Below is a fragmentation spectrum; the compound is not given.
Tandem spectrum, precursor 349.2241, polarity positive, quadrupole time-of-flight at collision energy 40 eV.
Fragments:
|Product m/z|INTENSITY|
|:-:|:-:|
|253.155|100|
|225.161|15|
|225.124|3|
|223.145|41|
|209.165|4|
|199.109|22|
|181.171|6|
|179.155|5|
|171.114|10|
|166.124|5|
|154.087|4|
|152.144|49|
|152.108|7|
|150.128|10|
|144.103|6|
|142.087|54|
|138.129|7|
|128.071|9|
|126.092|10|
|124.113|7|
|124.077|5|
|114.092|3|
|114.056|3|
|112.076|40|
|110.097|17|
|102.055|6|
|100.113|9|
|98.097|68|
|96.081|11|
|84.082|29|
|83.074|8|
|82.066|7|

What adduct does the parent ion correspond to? [M+H]+
What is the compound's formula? C18H28N4O3
Structure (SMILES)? Cc1cc(C)n(C2CCCN(C3CCCCN(CC(=O)O)C3=O)C2)n1
Putative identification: 2-{3-[3-(3,5-dimethyl-1H-pyrazol-1-yl)piperidin-1-yl]-2-oxoazepan-1-yl}acetic acid
